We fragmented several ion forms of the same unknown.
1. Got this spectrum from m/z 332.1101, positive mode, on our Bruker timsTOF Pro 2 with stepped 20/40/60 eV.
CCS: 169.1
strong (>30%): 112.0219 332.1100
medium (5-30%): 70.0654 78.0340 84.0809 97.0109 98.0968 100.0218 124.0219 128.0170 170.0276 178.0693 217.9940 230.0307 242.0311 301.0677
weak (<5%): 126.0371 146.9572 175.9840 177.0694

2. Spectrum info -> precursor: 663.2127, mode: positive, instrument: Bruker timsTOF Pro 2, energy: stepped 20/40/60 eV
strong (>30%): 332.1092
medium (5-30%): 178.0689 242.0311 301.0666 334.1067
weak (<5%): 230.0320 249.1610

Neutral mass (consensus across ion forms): 331.1028 from 332.1101 as [M+H]+; 331.1027 from 663.2127 as [2M+H]+
1. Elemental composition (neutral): C13H21N3O3S2
2. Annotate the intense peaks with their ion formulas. from the [2M+H]+ precursor, 332.1092 C13H22N3O3S2+; 301.0666 C12H17N2O3S2+
3. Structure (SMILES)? N(Cc1ccc(S(=O)(=O)N2CCCC2CNC)s1)C(C)=O
4. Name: N-{[5-({2-[(methylamino)methyl]pyrrolidin-1-yl}sulfonyl)thiophen-2-yl]methyl}acetamide
